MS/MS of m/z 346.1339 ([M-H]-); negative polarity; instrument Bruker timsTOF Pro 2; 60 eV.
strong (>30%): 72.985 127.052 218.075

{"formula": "C16H21N5O2S", "fragments": "218.075 C11H12N3S-; 127.052 C5H7N2O2-", "groups": "amide; urea; benzene ring", "smiles": "CCNC(=O)CNC(=O)Nc1nnc(C(C)(C)c2ccccc2)s1"}
